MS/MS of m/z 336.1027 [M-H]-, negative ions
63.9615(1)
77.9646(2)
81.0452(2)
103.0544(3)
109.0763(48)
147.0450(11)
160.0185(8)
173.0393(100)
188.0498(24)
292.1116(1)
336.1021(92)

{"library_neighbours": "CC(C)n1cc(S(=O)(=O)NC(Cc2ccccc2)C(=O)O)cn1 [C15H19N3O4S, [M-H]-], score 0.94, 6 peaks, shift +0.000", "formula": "C15H19N3O4S", "rdbe": "8", "smiles": "CCn1cc(S(=O)(=O)NC(Cc2ccccc2)C(=O)O)nc1C", "instrument": "Bruker timsTOF Pro 2", "collision_energy": "stepped 20/40/60 eV", "ccs": "192.9"}
